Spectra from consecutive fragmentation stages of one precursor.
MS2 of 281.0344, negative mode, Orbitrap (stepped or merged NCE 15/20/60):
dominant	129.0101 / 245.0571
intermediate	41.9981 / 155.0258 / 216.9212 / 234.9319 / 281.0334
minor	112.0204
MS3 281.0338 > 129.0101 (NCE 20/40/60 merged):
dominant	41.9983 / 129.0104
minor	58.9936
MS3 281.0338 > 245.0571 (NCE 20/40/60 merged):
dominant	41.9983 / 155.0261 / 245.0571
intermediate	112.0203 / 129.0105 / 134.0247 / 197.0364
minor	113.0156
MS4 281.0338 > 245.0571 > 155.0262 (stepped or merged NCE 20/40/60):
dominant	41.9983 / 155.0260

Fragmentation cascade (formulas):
C9H11ClFN2O5- -(C5H9ClO3)-> C4H2FN2O2-
C9H11ClFN2O5- -(ClH)-> C9H10FN2O5- -(C3H6O3)-> C6H4FN2O2-
Q: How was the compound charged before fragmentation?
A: [M+Cl]-
Q: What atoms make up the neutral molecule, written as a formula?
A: C9H11FN2O5
Q: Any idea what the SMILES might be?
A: O=c1[nH]c(=O)n(C2CC(O)C(CO)O2)cc1F
Q: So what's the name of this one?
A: floxuridine
